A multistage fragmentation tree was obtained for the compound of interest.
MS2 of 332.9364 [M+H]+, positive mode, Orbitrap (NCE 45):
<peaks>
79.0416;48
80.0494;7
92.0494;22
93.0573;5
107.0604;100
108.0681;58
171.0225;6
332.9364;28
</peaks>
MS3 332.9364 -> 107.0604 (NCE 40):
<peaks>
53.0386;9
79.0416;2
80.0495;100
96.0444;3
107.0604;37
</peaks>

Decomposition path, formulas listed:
C10H10BrN2O2S2+ -(C4H3BrO2S2)-> C6H7N2+
{"formula": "C10H9BrN2O2S2", "smiles": "O=S(=O)(NCc1cccnc1)c1ccc(Br)s1"}
